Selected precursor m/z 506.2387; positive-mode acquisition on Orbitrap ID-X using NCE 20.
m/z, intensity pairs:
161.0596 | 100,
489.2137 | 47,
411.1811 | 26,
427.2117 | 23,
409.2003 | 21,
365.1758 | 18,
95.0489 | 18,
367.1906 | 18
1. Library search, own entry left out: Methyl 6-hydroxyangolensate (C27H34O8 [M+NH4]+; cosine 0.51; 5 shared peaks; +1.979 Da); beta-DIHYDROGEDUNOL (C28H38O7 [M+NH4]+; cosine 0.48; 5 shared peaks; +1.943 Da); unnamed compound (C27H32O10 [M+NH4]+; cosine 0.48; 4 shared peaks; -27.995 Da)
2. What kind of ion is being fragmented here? [M+NH4]+
3. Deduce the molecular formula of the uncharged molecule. C26H32O9
4. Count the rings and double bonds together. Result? 11
5. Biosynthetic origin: Terpenoids > Triterpenoids > Limonoids
6. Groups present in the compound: lactone, ketone, alcohol, furan, epoxide
7. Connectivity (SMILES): CC1(C)OC(=O)CC(O)C2(C)C1CC(=O)C1(C)C2C(O)CC2(C)C(c3ccoc3)OC(=O)C3OC321
8. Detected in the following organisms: Clausena excavata
